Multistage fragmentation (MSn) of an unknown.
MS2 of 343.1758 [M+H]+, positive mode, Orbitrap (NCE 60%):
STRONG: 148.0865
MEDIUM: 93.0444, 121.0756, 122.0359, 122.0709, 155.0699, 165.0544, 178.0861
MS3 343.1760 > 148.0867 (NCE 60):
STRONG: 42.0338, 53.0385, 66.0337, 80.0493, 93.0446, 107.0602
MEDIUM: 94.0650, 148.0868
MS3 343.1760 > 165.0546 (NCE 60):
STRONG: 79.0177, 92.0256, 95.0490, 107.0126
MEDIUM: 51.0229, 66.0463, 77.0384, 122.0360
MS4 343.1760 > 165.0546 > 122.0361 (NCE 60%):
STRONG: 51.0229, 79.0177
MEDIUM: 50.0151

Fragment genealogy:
C18H23N4O3+ -(C10H13NO3)-> C8H10N3+
C18H23N4O3+ -(C9H14N4)-> C9H9O3+ -(C2H3O)-> C7H6O2+
- Neutral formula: C18H22N4O3
- SMILES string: COc1cc(OC)cc(C(=O)N(C)C2CN(c3ccc(C)nn3)C2)c1
